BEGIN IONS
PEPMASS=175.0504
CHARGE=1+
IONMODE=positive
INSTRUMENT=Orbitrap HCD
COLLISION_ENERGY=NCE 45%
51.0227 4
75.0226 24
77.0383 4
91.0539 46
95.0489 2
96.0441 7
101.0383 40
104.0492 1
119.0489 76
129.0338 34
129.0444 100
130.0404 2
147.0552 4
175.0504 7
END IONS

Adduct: [M+H]+
Precursor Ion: C9H7N2O2+
Diagnostic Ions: 77.0383 = phenyl
Formula: C9H6N2O2
Groups: carboxylic acid; benzene ring
Smiles: O=C(O)c1cc2ccccc2nn1
Name: cinnoline-3-carboxylic acid
